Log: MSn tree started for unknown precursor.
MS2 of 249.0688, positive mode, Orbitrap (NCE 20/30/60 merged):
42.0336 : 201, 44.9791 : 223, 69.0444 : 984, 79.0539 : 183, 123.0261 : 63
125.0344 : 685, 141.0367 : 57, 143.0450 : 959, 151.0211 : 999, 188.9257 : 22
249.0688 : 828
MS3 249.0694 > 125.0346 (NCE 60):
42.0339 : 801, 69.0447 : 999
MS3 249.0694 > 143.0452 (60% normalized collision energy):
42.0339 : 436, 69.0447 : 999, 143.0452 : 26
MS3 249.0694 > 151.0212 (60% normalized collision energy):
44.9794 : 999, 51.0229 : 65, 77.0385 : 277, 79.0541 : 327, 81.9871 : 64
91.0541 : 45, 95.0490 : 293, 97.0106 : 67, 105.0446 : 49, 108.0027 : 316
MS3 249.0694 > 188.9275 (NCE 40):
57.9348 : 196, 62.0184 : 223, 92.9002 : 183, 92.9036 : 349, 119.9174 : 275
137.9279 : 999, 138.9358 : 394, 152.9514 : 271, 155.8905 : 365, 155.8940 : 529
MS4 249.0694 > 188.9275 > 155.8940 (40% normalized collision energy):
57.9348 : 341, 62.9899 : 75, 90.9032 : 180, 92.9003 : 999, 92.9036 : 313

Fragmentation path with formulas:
C12H13N2O2S+ -(C7H8S)-> C5H5N2O2+
C12H13N2O2S+ -(C4H6N2O)-> C8H7OS+
Q: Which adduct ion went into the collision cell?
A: [M+H]+
Q: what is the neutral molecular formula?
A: C12H12N2O2S
Q: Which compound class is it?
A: Organic oxygen compounds > Organooxygen compounds > Carbonyl compounds
Q: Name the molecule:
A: Enoximone
Q: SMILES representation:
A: CSc1ccc(C(=O)c2[nH]c(=O)[nH]c2C)cc1
